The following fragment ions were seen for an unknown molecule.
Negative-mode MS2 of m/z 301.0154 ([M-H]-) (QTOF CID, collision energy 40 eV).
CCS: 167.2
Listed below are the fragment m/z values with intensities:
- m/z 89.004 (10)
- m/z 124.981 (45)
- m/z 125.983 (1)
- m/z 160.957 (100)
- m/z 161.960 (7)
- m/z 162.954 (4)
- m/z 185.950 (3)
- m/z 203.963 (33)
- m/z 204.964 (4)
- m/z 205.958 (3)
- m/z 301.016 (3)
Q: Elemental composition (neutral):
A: C12H12Cl2N2O3
Q: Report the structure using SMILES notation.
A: CN1CC(NC(=O)c2cc(Cl)cc(Cl)c2O)CC1=O
Q: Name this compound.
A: 3,5-dichloro-2-hydroxy-N-(1-methyl-5-oxopyrrolidin-3-yl)benzamide
